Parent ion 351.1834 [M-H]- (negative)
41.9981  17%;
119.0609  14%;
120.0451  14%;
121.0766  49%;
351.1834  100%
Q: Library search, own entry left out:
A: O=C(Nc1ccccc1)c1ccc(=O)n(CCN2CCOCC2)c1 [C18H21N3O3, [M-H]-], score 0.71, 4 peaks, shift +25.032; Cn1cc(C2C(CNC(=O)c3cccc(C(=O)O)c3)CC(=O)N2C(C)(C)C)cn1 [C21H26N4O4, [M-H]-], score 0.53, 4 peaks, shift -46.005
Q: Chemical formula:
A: C20H24N4O2
Q: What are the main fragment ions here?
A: 121.0766 C7H9N2-; 120.0451 C7H6NO-; 119.0609 C7H7N2-; 41.9981 CNO-
Q: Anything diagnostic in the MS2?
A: 41.9981 = cyanate
Q: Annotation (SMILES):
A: O=C(NC1CCCN(C(=O)c2ccccc2)C1)c1n[nH]c2c1CCCC2
Q: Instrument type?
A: Orbitrap ID-X
Q: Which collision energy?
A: NCE 20/45/60 merged
